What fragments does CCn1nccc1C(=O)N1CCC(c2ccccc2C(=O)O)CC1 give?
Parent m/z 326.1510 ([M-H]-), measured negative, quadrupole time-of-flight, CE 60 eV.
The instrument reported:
strong (>30%): 67.031 [C3H3N2-]
medium (5-30%): 68.051 [C4H6N-] 95.062 [C5H7N2-]
weak (<5%): 65.015 [C3HN2-] 78.036 [C5H4N-] 142.066 [C10H8N-]
